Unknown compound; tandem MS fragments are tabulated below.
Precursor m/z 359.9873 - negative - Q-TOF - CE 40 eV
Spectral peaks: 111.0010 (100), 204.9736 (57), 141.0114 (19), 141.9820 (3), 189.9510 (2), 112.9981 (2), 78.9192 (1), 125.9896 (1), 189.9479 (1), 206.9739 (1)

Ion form [M-H]-; neutral M computed as 359.9873 + 1.0073 = 360.9946.
Of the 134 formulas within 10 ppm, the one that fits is C14H13Cl2NO4S (+0.9 ppm, RDBE 8).
Fragment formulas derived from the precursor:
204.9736 C7H6ClO3S-, loss of C7H6ClNO
141.0114 C7H6ClO-, loss of C7H6ClNO3S
111.0010 C6H4Cl-, loss of C8H8ClNO4S
Give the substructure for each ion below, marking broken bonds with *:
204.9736 *S(=O)(=O)c1ccc(OC)c(Cl)c1
111.0010 *c1ccc(*)c(Cl)c1
Final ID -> COc1ccc(S(=O)(=O)Nc2cc(Cl)cc(C)c2O)cc1Cl | C14H13Cl2NO4S
